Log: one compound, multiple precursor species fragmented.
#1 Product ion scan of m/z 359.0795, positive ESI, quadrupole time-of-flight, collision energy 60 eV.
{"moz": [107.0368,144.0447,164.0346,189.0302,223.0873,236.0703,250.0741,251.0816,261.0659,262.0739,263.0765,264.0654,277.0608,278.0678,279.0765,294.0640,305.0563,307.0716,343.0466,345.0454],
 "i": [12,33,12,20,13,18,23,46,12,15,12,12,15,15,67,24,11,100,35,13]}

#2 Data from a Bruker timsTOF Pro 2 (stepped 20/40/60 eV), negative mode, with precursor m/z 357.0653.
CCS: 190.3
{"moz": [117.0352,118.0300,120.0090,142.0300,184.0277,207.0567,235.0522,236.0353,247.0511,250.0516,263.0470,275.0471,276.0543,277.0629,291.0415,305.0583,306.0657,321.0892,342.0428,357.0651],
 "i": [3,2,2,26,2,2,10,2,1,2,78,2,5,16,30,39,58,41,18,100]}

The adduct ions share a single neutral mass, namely 358.0722 from 359.0795 as [M+H]+, 358.0726 from 357.0653 as [M-H]-.
Question: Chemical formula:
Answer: C18H15ClN2O4
Question: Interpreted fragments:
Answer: from the [M+H]+ precursor, 343.0466 C17H12ClN2O4+, 307.0716 C17H11N2O4+, 279.0765 C16H11N2O3+, 277.0608 C16H9N2O3+, 189.0302 C9H5N2O3+
Question: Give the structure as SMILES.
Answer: COc1cc2nc(C(Cl)=Cc3ccc(O)cc3)[nH]c(=O)c2cc1OC
